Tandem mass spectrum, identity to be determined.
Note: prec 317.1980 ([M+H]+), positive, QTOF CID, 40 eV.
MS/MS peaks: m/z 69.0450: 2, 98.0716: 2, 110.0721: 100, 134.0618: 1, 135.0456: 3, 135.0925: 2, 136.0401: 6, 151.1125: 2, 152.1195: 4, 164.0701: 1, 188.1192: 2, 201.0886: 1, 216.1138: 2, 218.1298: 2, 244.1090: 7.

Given [M+H]+, one obtains M = 317.1980 - 1.0073 = 316.1907 Da.
Elemental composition C17H24N4O2 (+2.5 ppm, RDBE 8), picked from 18 formulas within 10 ppm.
Subformula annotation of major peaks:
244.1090 C13H14N3O2+, loss of C4H11N
110.0721 C5H8N3+, loss of C12H17NO2
The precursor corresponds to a C17H24N4O2 species with structure Cc1ccc(OCc2nnc(C)n2C)c(C(=O)NCC(C)C)c1.
